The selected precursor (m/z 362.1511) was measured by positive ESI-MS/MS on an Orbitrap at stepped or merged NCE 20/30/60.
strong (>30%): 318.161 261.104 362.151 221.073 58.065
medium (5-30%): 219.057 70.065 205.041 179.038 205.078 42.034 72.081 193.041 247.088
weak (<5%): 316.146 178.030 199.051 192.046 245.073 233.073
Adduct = [M+H]+
Formula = C18H20FN3O4
Name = Levofloxacin
Smiles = CC1COc2c(N3CCN(C)CC3)c(F)cc3c(=O)c(C(=O)O)cn1c23
Reported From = Streptomyces hygroscopicus
